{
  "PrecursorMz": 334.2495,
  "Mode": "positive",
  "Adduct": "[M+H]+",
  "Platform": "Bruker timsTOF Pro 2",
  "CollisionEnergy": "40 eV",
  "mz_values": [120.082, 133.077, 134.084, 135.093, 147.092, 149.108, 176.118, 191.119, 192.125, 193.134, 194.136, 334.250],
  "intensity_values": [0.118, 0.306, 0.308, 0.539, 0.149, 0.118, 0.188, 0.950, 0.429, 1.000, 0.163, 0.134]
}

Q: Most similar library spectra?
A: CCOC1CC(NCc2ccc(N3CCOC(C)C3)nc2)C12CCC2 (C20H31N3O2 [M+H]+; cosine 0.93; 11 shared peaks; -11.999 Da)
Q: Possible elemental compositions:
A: C19H31N3O2 (+1.8 ppm), C16H35N3O2S (-8.3 ppm), C17H30F3N3 (+9.1 ppm); 11 CHNOPSFCl formulas within 10 ppm
Q: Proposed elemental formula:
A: C19H31N3O2
Q: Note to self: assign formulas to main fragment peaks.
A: 193.134 C11H17N2O+, 191.119 C11H15N2O+, 176.118 C10H14N3+, 147.092 C9H11N2+, 135.093 C8H11N2+, 134.084 C8H10N2+, 133.077 C8H9N2+, 120.082 C8H10N+
Q: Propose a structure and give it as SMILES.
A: CCOC1CC(NCc2ccc(N3CCOC(C)C3)nc2)C1(C)C
